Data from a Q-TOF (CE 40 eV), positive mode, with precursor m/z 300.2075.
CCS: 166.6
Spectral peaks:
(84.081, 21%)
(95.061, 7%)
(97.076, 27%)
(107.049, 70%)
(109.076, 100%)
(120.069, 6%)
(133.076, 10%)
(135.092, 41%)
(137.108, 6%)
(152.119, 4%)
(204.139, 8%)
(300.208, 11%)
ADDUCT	[M+H]+
FORMULA	C18H25N3O
SMILES	Cc1cn2c(n1)CCC(NC(C)CCc1ccc(O)cc1)C2
